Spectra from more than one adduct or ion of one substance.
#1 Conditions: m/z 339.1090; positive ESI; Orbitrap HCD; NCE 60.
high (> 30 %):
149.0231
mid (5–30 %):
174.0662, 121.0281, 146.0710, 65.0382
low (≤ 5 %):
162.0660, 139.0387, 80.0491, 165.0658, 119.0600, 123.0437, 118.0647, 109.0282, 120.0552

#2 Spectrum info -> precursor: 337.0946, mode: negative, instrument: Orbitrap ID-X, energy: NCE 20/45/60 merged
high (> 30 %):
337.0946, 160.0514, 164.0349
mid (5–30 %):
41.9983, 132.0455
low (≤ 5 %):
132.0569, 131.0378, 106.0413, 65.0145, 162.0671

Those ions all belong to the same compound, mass 338.1017 from 339.1090 as [M+H]+, 338.1019 from 337.0946 as [M-H]-.
{"formula": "C17H14N4O4", "fragments": "from the [M+H]+ precursor, 174.0662 C9H8N3O+; 149.0231 C8H5O3+; 146.0710 C8H8N3+; 121.0281 C7H5O2+; 65.0382 C5H5+", "smiles": "O=C(c1ccc2c(c1)OCO2)N1CCc2nc3cc[nH]n3c(=O)c2C1"}
